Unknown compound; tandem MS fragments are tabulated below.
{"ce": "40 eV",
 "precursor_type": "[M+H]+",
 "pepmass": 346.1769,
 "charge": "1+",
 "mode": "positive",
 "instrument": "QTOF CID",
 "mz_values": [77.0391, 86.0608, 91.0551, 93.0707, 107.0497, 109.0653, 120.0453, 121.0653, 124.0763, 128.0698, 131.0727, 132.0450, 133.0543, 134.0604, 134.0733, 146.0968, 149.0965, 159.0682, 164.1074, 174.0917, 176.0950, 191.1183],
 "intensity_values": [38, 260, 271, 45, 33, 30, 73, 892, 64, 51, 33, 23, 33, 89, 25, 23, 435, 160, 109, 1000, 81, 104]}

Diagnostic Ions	77.0391 = phenyl
Formula	C18H23N3O4
Smiles	COc1ccccc1C(C)(C)c1noc(C2CN(C(C)=O)CCO2)n1
